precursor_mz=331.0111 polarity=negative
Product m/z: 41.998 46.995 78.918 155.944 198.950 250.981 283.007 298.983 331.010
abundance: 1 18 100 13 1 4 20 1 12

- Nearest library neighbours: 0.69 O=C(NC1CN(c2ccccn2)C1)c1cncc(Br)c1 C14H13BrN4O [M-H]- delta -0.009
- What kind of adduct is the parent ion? [M-H]-
- Uncharged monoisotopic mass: 332.0194
- Elemental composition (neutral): C12H17BrN2O2S
- What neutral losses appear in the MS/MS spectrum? CH4S (methanethiol) to 283.007
- Present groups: amide, methoxy, thioether, pyridine, aryl bromide
- Canonical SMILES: COC(CCSC)CNC(=O)c1cncc(Br)c1
- Which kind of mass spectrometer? Orbitrap ID-X, MSn scans merged into one pseudo-MS2
- Energy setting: merged NCE 20/30/40/60
